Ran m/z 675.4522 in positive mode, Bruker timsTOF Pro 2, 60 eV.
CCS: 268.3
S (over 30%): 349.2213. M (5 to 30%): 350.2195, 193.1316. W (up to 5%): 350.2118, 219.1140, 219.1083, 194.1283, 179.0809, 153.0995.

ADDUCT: [2M+Na]+
FORMULA: C16H30N4O3
FRAGMENTS: 349.2213 C16H30N4NaO3+, 193.1316 C9H18N2NaO+, 153.0995 C6H14N2NaO+
SMILES: CC(C)NC(=O)CCNC(=O)NCCC(=O)N1CCCCCC1
